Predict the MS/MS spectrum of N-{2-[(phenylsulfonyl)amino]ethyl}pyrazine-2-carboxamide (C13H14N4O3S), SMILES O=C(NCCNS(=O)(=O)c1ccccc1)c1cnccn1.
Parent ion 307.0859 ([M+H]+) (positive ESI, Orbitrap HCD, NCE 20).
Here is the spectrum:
minor (below 5%): [147.067 [C7H7N4+]; 141.001 [C6H5O2S+]; 136.051 [C6H6N3O+]; 125.035; 125.006 [C6H5OS+]]
moderate (5-30%): [307.086 [C13H15N4O3S+]; 184.043 [C8H10NO2S+]; 164.069 [C7H8N4O+]; 149.082 [C7H9N4+]]
major (above 30% of base peak): [289.076 [C13H13N4O2S+]; 150.066 [C7H8N3O+]]
